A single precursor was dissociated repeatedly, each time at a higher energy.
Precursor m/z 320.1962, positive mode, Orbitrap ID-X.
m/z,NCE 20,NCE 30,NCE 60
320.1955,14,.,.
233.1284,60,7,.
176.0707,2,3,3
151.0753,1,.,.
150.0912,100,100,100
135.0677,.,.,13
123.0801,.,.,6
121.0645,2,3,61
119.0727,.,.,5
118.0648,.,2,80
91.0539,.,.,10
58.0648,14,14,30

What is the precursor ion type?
[M+H]+
Annotated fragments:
233.1284 C13H17N2O2+; 150.0912 C9H12NO+; 135.0677 C8H9NO+; 121.0645 C8H9O+; 118.0648 C8H8N+; 91.0539 C7H7+; 58.0648 C3H8N+
Based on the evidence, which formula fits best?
C17H25N3O3
Can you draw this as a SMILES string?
COc1ccccc1C(CNC(=O)NC1CC1)N1CCOCC1
